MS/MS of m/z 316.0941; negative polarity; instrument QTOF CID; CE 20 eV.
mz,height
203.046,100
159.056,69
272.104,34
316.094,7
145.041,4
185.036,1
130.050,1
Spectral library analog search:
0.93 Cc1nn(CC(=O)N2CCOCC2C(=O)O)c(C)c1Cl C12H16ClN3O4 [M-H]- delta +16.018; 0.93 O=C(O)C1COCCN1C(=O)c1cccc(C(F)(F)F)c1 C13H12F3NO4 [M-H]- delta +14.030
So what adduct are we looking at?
[M-H]-
Monoisotopic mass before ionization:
317.1012
Formula:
C15H15N3O5
Neutral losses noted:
CO2 (carbon dioxide) to 272.104
Deduced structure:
O=C(O)C1COCCN1C(=O)Cn1cnc2ccccc2c1=O
